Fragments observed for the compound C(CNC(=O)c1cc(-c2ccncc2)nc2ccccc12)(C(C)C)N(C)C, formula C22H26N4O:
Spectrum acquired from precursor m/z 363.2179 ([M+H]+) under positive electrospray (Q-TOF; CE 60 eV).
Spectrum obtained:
MINOR [up to 5%]:
128.0501 [C9H6N+], 177.0575, 233.0715 [C15H9N2O+], 250.0985 [C15H12N3O+]
INTERMEDIATE [5 to 30%]:
151.0548, 178.0659, 207.0918 [C14H11N2+]
DOMINANT [over 30%]:
205.0764 [C14H9N2+]
